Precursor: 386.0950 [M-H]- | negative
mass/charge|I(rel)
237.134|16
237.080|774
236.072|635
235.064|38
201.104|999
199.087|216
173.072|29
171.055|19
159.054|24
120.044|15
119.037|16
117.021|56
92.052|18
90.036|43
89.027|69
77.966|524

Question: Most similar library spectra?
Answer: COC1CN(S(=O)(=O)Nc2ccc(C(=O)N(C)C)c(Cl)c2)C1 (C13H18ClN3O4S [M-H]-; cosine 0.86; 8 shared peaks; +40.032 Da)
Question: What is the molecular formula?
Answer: C16H22ClN3O4S
Question: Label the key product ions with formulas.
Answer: 237.080 C12H14ClN2O-; 235.064 C12H12ClN2O-; 201.104 C12H13N2O-; 199.087 C12H11N2O-; 90.036 C6H4N-; 89.027 C6H3N-; 77.966 NO2S-
Question: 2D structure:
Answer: O=C(c1ccc(NS(=O)(=O)N2CC(OC)C2)cc1Cl)N1CCCCC1
Question: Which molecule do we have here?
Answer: N-[3-chloro-4-(piperidine-1-carbonyl)phenyl]-3-methoxyazetidine-1-sulfonamide
Question: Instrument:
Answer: Bruker timsTOF Pro 2
Question: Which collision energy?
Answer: 60 eV
Question: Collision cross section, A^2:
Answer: 194.6
